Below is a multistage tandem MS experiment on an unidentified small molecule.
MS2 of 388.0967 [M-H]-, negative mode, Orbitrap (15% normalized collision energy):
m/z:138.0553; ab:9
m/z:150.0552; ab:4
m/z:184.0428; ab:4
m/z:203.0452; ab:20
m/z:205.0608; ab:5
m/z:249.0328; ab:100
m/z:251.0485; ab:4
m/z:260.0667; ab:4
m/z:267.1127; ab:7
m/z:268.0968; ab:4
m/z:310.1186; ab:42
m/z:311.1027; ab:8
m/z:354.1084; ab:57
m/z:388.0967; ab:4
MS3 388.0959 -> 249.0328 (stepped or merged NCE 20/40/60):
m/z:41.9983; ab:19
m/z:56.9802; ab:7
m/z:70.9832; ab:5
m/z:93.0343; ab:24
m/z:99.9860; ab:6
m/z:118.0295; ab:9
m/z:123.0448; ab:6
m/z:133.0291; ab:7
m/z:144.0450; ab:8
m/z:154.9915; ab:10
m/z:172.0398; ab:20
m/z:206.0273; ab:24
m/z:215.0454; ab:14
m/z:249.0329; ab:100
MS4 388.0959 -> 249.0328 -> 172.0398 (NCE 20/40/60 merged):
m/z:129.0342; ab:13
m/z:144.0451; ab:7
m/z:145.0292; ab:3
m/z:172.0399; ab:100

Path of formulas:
C18H18N3O5S- -(C7H9NO2)-> C11H9N2O3S- -(CH3NOS)-> C10H6NO2-
{"formula": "C18H19N3O5S", "smiles": "C(C)=CC1=C(C(=O)O)N2C(=O)C(NC(=O)C(N)c3ccc(O)cc3)C2SC1", "name": "Cefprozil"}
